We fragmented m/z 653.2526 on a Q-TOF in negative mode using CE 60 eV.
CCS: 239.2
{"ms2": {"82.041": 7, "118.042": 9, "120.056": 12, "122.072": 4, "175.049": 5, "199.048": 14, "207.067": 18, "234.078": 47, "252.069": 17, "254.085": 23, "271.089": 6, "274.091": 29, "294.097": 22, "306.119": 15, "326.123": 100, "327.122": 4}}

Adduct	[2M-H]-
Neutral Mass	327.1307
Formula	C14H16F3N5O
Fragments	326.123 C14H15F3N5O-, 274.091 C13H10F2N5-, 254.085 C13H9FN5-
Rdbe	8
Name	2-{[(2S,4R)-4-methoxy-2-(1H-1,2,4-triazol-5-yl)pyrrolidin-1-yl]methyl}-5-(trifluoromethyl)pyridine
Smiles	COC1CC(c2ncn[nH]2)N(Cc2ccc(C(F)(F)F)cn2)C1
